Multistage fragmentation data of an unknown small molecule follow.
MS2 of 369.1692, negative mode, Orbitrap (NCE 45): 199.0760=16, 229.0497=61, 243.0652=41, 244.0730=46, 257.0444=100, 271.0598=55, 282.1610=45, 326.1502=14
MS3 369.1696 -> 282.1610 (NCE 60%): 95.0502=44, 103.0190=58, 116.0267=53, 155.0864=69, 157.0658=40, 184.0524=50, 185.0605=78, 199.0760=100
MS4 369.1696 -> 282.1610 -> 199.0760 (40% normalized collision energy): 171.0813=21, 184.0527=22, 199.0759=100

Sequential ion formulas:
C22H25O5- -(C3H3O3)-> C19H22O2- -(C6H11)-> C13H11O2-
What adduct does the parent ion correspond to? [M-H]-
Formula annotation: C22H26O5
What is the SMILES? COC1=C(C)C(=O)c2c(cc(O)c3c2OC(C)C3(C)CCC=C(C)C)C1=O
Title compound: Furaquinocin C
